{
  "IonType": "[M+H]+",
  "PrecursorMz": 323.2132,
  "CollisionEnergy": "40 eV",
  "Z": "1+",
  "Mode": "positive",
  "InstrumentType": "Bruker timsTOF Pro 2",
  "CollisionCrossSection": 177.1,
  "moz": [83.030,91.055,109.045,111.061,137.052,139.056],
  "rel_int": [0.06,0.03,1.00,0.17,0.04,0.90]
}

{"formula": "C18H27FN2O2", "groups": "amide, methoxy, secondary amine, benzene ring, piperidine, aryl fluoride", "smiles": "c1(CNC2CCN(C(=O)C(C)(C)C)CC2)cc(F)ccc1OC"}
